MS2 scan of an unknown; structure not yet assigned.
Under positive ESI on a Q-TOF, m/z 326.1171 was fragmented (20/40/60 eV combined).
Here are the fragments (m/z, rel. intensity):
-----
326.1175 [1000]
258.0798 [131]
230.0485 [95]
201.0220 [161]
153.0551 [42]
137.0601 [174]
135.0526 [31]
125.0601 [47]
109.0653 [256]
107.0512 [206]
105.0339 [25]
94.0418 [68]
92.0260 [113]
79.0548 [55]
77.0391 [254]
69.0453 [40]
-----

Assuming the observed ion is [M+H]+, M is 326.1171 - 1.0073 = 325.1098 Da.
Taking C14H19N3O4S from the 57 candidates at 10 ppm (+0.6 ppm error, RDBE 7).
Product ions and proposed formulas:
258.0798 C11H16NO4S+, loss of C3H4N2
230.0485 C9H12NO4S+, loss of C5H8N2
201.0220 C8H9O4S+, loss of C6H11N3
137.0601 C8H9O2+, loss of C6H11N3O2S
125.0601 C7H9O2+, loss of C7H11N3O2S
109.0653 C7H9O+, loss of C7H11N3O3S
79.0548 C6H7+, loss of C8H13N3O4S
77.0391 C6H5+, loss of C8H15N3O4S; phenyl
69.0453 C3H5N2+, loss of C11H15NO4S
Fragment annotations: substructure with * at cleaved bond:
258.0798 *CCCNS(=O)(=O)c1cc(OC)ccc1OC
230.0485 *CNS(=O)(=O)c1cc(OC)ccc1OC
201.0220 *S(=O)(=O)c1cc(OC)ccc1OC
137.0601 *c1cc(OC)ccc1OC
Result: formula C14H19N3O4S, SMILES COc1ccc(OC)c(S(=O)(=O)NCCCn2ccnc2)c1
